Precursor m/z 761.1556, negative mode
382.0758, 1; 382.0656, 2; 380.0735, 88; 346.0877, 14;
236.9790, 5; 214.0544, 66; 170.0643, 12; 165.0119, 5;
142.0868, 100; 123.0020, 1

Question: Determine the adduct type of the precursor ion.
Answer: [2M-H]-
Question: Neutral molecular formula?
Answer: C16H19N3O4S2
Question: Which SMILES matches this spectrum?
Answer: CC1CCC(C(=O)O)CN1C(=O)CSCc1cc(=O)n2ccsc2n1
Question: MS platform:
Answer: Bruker timsTOF Pro 2
Question: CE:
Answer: 40 eV
Question: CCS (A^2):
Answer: 249.6
